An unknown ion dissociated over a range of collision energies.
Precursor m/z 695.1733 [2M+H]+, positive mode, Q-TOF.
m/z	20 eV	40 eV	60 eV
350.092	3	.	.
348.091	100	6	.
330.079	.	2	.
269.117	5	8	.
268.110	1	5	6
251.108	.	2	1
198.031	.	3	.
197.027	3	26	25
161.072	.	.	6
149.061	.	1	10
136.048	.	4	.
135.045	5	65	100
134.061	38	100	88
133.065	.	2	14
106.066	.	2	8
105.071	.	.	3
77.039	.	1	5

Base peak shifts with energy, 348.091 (C17H18NO5S+) first, then 135.045 (C8H7O2+) at the top of the ramp.
Question: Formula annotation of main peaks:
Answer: 348.091 C17H18NO5S+, 197.027 C9H9O3S+, 135.045 C8H7O2+, 134.061 C8H8NO+, 133.065 C9H9O+
Question: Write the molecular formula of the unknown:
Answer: C17H17NO5S
Question: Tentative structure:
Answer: O=C(O)c1cccc(CNS(=O)(=O)c2ccc3c(c2)CCCO3)c1
